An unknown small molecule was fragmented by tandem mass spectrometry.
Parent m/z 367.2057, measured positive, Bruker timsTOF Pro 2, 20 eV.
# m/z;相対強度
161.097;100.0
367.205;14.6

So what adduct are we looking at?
[M+H]+
Formula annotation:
C19H30N2O3S
Please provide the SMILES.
CCCS(=O)(=O)N1CCC(NCc2cccc3c2OC(C)(C)C3)CC1
